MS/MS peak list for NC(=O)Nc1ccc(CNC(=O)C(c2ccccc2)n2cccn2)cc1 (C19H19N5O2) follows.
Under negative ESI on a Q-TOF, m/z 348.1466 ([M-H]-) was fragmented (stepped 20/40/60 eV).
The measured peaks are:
M/Z	relative abundance	Annotation
157.0774	1.00	C10H9N2-
77.0396	0.20	C6H5-
155.0615	0.18	C10H7N2-
79.0302	0.09	C4H3N2-
348.1477	0.06	C19H18N5O2-
102.0342	0.05	C7H4N-
200.0818	0.03	C11H10N3O-
